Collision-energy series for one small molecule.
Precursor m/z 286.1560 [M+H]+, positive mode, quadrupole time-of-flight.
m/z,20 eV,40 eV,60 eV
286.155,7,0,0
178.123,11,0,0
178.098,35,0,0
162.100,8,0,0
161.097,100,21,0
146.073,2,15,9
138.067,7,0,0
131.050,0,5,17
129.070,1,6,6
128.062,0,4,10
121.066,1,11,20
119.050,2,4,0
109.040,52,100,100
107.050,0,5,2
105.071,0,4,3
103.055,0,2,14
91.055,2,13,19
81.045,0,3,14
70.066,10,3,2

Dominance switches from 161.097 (C11H13O+) to 109.040 (C5H5N2O+) across the collision energy range.
Question: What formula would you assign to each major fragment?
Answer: 178.123 C11H16NO+; 178.098 C9H12N3O+; 161.097 C11H13O+; 146.073 C8H8N3+; 131.050 C9H7O+; 128.062 C10H8+; 121.066 C8H9O+; 109.040 C5H5N2O+
Question: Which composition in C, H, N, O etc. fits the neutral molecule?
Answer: C16H19N3O2
Question: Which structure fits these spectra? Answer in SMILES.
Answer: COc1ccc(C2CCCN2C(=O)c2nc[nH]c2C)cc1
